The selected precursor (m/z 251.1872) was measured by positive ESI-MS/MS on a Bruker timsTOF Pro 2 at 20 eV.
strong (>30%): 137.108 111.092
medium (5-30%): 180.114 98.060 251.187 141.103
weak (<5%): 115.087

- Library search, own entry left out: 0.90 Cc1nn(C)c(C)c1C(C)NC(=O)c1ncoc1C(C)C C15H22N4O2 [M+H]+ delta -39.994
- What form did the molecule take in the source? [M+H]+
- From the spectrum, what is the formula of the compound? C13H22N4O
- Annotated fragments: 180.114 C9H14N3O+, 141.103 C7H13N2O+, 137.108 C8H13N2+, 111.092 C6H11N2+, 98.060 C5H8NO+
- Can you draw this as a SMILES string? Cc1nn(C)c(C)c1C(C)NC(=O)N1CCCC1
